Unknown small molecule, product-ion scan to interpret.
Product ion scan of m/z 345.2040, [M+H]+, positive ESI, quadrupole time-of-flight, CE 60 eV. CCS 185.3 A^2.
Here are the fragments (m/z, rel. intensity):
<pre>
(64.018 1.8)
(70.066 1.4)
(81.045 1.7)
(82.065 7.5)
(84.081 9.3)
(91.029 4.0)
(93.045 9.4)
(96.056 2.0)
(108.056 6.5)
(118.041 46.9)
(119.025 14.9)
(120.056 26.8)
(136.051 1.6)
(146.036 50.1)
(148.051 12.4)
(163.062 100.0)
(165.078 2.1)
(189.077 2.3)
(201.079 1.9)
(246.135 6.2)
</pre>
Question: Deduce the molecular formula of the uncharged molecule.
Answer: C17H24N6O2
Question: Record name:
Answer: N-tert-butyl-4-{[1,2,4]triazolo[4,3-a]pyridine-6-amido}piperidine-1-carboxamide
Question: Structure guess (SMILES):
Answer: CC(C)(C)NC(=O)N1CCC(NC(=O)c2ccc3nncn3c2)CC1
